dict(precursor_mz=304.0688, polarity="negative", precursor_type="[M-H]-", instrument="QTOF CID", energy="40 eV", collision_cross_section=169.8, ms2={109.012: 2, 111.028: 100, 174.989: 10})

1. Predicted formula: C12H19NO4S2
2. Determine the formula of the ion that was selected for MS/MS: C12H18NO4S2-
3. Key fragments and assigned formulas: 174.989 C6H7O2S2-, 111.028 C6H7S-
4. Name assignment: 2-[N-(2-methylpropyl)-2,5-dimethylthiophene-3-sulfonamido]acetic acid
5. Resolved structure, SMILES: Cc1cc(S(=O)(=O)N(CC(=O)O)CC(C)C)c(C)s1
